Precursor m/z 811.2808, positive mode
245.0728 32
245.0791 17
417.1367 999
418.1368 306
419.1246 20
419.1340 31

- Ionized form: [2M+Na]+
- Best-fit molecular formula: C21H22N4O2S
- Which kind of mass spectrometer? Bruker timsTOF Pro 2
- Collision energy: stepped 20/40/60 eV
- Collision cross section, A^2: 271.8
